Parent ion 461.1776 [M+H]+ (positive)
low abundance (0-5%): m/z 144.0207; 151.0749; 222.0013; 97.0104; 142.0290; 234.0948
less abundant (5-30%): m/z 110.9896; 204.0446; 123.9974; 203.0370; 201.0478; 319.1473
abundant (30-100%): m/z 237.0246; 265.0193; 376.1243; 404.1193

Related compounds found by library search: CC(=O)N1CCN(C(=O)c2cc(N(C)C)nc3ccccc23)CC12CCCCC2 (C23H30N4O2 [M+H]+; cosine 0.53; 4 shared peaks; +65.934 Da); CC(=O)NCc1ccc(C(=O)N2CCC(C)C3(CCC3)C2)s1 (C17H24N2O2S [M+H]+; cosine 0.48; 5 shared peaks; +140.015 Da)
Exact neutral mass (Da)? 460.1700
Neutral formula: C23H29ClN4O2S
The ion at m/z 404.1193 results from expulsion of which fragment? C3H7N
Which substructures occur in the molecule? amide, pyridine, thiophene, aryl chloride
Enter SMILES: Cc1ncc(Cl)cc1NCc1ccc(C(=O)NC(CC2CCCC2)C(=O)NC2CC2)s1
Which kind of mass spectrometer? Orbitrap ID-X
Which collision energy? NCE 20/30/60 merged
